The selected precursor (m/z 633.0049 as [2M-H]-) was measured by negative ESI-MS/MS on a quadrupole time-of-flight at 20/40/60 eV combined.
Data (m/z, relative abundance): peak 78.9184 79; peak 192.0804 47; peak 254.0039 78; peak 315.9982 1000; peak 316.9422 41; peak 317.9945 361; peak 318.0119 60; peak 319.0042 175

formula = C12H13BrFNO3
smiles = CC(C)C(NC(=O)c1cc(Br)ccc1F)C(=O)O
